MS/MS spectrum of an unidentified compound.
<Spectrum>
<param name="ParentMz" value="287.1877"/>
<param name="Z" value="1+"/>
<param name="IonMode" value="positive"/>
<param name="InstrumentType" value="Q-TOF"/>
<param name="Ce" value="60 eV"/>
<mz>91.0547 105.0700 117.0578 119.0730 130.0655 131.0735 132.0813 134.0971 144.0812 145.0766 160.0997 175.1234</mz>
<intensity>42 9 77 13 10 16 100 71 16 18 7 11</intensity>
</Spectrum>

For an [M+H]+ ion, the uncharged species has mass 287.1877 - 1.0073 = 286.1804 Da.
Formula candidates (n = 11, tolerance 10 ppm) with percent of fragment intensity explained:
C13H23FN4O2 -0.3 ppm, 58%
C14H27N2O2P -2.1 ppm, 58%
C16H22N4O +3.7 ppm, 100%
C9H19FN10 +9.1 ppm, 93%
Chosen: C16H22N4O. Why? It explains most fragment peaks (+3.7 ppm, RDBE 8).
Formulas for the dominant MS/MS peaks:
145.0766 C9H9N2+, loss of C7H14N2O
144.0812 C10H10N+, loss of C6H13N3O
134.0971 C9H12N+, loss of C7H11N3O
132.0813 C9H10N+, loss of C7H13N3O
131.0735 C9H9N+, loss of C7H14N3O
117.0578 C8H7N+, loss of C8H16N3O
91.0547 C7H7+, loss of C9H16N4O; benzyl/tropylium
Annotated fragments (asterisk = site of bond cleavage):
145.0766 *N1CCN(*)c2ccccc2C1
144.0812 *CCN(C)c1ccccc1C*
91.0547 *Cc1ccccc1*
The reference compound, CC(C)c1nnc(CN2CCN(C)c3ccccc3C2)o1, has the formula C16H22N4O.
